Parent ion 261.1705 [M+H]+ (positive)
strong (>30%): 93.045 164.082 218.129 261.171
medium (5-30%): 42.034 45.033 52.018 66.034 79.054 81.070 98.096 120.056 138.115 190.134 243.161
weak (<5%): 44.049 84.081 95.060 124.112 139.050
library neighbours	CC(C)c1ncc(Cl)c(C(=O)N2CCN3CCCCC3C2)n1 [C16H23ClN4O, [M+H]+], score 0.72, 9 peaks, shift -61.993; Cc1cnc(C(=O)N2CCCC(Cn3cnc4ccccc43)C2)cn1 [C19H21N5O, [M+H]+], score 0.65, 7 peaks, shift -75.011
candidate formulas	C14H20N4O (-1.9 ppm), C9H20F4N4 (+3.1 ppm), C13H24O5 (+3.3 ppm), C7H17FN10 (+4.1 ppm); 5 CHNOPSFCl formulas within 5 ppm
formula	C14H20N4O
smiles	C(=O)(c1ccnc(C)n1)N1CCN2CCCCC2C1
instrument	Orbitrap ID-X, MSn scans merged into one pseudo-MS2
collision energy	NCE 20/40/45/60 merged
